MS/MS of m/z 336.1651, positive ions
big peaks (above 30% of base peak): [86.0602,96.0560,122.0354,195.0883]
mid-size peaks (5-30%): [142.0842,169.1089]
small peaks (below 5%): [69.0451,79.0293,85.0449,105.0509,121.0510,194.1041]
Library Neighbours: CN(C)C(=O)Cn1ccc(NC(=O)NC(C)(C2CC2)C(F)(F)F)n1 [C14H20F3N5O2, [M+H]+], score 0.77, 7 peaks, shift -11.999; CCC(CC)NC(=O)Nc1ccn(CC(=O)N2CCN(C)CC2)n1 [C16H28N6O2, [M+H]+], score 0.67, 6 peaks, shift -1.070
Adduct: [M+H]+
Formula: C13H20F3N5O2
Fragments: 195.0883 C8H11N4O2+, 169.1089 C7H13N4O+, 122.0354 C5H4N3O+, 96.0560 C4H6N3+, 86.0602 C4H8NO+
Smiles: CCC(C)(NC(=O)Nc1ccn(CC(=O)N(C)C)n1)C(F)(F)F
Instrument: Bruker timsTOF Pro 2
Collision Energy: 40 eV
Ccs: 179.0
